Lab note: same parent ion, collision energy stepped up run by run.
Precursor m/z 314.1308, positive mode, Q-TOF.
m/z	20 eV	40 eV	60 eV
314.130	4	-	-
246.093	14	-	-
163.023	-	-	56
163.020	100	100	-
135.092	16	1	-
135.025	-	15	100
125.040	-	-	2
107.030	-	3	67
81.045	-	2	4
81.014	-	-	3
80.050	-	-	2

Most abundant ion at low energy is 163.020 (C9H4FO2+); at high energy it is 135.025 (C8H4FO+).
{"adduct": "[M+H]+", "fragments": "246.093 C14H13FNO2+; 163.020 C9H4FO2+; 135.092 C8H11N2+; 135.025 C8H4FO+; 107.030 C7H4F+", "formula": "C17H16FN3O2", "name": "1-(7-fluoro-1-benzofuran-4-carbonyl)-2-(1H-pyrazol-4-yl)piperidine", "smiles": "O=C(c1ccc(F)c2occc12)N1CCCCC1c1cn[nH]c1"}
